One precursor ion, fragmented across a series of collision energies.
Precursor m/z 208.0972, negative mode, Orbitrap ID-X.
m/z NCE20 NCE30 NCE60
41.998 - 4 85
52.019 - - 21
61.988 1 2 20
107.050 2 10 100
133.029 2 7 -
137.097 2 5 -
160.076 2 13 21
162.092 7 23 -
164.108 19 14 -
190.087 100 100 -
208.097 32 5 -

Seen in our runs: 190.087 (C11H12NO2-) tops the low-energy scan, 107.050 (C7H7O-) tops the high-energy scan.
Q: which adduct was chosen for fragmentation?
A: [M-H]-
Q: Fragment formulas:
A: 190.087 C11H12NO2-, 164.108 C10H14NO-, 162.092 C10H12NO-, 160.076 C10H10NO-, 107.050 C7H7O-, 52.019 C3H2N-, 41.998 CNO-
Q: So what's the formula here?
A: C11H15NO3
Q: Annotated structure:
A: O=C(O)C1CC=CCC1C(=O)NC1CC1
Q: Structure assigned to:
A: 6-(cyclopropylcarbamoyl)cyclohex-3-ene-1-carboxylic Acid
